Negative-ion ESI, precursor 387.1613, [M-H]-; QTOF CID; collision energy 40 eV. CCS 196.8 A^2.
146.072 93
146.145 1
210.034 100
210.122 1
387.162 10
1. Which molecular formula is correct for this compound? C18H24N6O2S
2. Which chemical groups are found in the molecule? sulfonamide; pyridine; pyrazole
3. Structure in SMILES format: n1[nH]c(NS(=O)(=O)c2cnc3c(c2)c(C)nn3C)cc1CC1CCCCC1
